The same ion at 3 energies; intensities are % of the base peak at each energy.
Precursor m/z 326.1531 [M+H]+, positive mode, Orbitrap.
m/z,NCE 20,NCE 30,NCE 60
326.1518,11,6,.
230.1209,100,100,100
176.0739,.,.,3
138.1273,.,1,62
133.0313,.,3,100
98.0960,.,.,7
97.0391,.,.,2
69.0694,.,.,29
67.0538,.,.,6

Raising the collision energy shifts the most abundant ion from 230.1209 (C11H20NO2S+) to 133.0313 (C5H9O2S+).
formula: C15H23N3O3S
smiles: O=S1(=O)CCC(CN2CCC(COc3ncccn3)CC2)C1
